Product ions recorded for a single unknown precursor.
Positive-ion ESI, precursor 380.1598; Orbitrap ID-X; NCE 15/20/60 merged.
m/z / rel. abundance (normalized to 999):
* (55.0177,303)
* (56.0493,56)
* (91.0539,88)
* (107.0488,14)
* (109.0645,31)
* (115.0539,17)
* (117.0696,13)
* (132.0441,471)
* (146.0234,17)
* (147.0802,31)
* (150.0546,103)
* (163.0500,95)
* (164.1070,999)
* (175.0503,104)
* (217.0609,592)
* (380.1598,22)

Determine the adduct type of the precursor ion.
[M+H]+
Neutral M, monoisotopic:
379.1532
What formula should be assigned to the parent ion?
C21H22N3O4+
Key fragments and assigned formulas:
217.0609 C11H9N2O3+; 175.0503 C9H7N2O2+; 164.1070 C10H14NO+; 132.0441 C8H6NO+; 55.0177 C3H3O+
Formula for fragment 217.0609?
C11H9N2O3+
What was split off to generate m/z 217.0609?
C10H13NO
Predicted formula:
C21H21N3O4
RDB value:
13
Groups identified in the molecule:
amide, methoxy, benzene ring, pyrimidine
Structural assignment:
COc1cccc(C2(NC(=O)CCn3c(=O)[nH]c(=O)c4ccccc43)CC2)c1
